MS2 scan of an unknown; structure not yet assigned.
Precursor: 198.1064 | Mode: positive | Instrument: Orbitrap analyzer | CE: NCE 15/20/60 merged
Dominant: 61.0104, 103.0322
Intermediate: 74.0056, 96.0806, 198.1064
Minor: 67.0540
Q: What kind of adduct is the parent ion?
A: [M+H]+
Q: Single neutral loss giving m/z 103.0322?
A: C6H9N
Q: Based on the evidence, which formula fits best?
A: C9H15N3S
Q: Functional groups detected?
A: tertiary amine, thioether, alkyne
Q: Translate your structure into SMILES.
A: C1NC(SC)=NCN1C(C)(C)C#C
